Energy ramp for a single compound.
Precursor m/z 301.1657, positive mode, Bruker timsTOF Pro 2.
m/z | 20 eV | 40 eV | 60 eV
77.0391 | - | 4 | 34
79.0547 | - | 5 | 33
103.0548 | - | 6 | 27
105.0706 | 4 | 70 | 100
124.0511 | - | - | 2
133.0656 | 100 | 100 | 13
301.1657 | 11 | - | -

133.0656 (C9H9O+) is most intense at low collision energy but is overtaken by 105.0706 (C8H9+) at high collision energy.
Ion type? [M+H]+. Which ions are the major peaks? 133.0656 C9H9O+, 105.0706 C8H9+, 103.0548 C8H7+, 77.0391 C6H5+. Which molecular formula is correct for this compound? C16H20N4O2. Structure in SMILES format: Cc1cccc(C(=O)N2CCC(c3nc(=O)[nH][nH]3)CC2)c1C. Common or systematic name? 5-[1-(2,3-dimethylbenzoyl)piperidin-4-yl]-2,3-dihydro-1H-1,2,4-triazol-3-one.
